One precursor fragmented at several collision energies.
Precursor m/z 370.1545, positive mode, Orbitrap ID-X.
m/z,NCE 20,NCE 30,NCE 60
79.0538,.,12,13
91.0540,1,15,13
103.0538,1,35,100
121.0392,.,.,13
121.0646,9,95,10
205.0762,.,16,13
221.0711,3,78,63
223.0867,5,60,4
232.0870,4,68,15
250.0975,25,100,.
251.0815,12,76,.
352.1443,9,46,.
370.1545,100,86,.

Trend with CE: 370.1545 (C23H20N3O2+) dominant early, 103.0538 (C8H7+) dominant late.
1. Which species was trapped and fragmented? [M+H]+
2. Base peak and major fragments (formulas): 352.1443 C23H18N3O+; 251.0815 C15H11N2O2+; 250.0975 C15H12N3O+; 232.0870 C15H10N3+; 223.0867 C14H11N2O+; 221.0711 C14H9N2O+; 205.0762 C14H9N2+; 121.0646 C8H9O+
3. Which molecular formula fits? C23H19N3O2
4. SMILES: N1=C(c2cccc(C3=NC(c4ccccc4)CO3)n2)OCC1c1ccccc1
